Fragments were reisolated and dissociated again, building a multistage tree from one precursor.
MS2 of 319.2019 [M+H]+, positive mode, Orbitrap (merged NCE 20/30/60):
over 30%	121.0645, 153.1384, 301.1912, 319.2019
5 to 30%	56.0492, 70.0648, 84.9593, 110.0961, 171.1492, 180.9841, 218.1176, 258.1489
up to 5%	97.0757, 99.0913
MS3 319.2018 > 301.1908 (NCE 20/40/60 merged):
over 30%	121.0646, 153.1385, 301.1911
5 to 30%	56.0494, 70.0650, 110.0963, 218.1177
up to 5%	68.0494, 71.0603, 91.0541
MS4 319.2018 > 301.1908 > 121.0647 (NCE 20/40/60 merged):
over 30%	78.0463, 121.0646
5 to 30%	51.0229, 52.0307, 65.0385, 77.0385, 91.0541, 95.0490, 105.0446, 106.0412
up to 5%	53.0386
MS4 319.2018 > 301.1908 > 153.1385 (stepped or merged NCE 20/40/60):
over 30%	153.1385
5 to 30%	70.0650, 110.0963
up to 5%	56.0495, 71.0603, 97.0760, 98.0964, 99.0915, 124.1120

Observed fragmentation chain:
C18H27N2O3+ -(H2O)-> C18H25N2O2+ -(C10H16N2O)-> C8H9O+
C18H27N2O3+ -(H2O)-> C18H25N2O2+ -(C9H8O2)-> C9H17N2+
{"formula": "C18H26N2O3", "smiles": "COc1ccc(CC(=O)N2CCN(CC(O)C3CC3)CC2)cc1"}
